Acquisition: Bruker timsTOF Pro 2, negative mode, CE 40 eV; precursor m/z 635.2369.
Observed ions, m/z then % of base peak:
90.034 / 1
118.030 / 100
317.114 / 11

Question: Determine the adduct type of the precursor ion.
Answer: [2M-H]-
Question: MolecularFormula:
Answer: C16H18N2O5
Question: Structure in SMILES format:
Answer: N#Cc1ccc(OCC(=O)N(CC(=O)O)C2CCOCC2)cc1
